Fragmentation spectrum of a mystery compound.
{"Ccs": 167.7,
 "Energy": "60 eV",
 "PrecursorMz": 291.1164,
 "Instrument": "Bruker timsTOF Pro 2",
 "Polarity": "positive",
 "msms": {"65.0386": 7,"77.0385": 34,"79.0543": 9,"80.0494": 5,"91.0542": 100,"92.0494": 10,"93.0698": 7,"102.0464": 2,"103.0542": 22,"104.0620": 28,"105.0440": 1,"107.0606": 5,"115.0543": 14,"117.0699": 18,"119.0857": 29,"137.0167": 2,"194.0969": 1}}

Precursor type [M+H]+; M(neutral) = 291.1164 - 1.0073 = 290.1091 Da.
Taking C15H18N2O2S from the 37 candidates at 10 ppm (+0.8 ppm error, RDBE 8).
Subformula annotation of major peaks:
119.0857 C9H11+, loss of C6H8N2O2S
117.0699 C9H9+, loss of C6H10N2O2S
104.0620 C8H8+, loss of C7H11N2O2S
103.0542 C8H7+, loss of C7H12N2O2S
92.0494 C6H6N+, loss of C9H13NO2S
80.0494 C5H6N+, loss of C10H13NO2S
77.0385 C6H5+, loss of C9H14N2O2S; phenyl
Substructures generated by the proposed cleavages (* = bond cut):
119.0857 *c1ccc(C)c(C)c1C
117.0699 *c1ccc(C)c(C)c1C
92.0494 *Cc1ccccn1
80.0494 *c1ccccn1
Here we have 2,3,4-trimethyl-N-[(pyridin-2-yl)methyl]benzene-1-sulfonamide, C15H18N2O2S, whose SMILES is S(=O)(=O)(NCc1ccccn1)c1ccc(C)c(C)c1C.
